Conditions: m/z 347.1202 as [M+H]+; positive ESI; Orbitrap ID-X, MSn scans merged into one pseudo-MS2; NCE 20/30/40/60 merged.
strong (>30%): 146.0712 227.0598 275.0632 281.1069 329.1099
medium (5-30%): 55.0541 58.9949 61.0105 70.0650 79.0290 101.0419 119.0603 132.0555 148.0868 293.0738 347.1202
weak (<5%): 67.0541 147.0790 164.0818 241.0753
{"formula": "C13H22N4O3S2", "groups": "alcohol; sulfonamide; thioether", "smiles": "CSCC(C)(O)CNc1ccc(S(=O)(=O)NCC2CC2)nn1"}
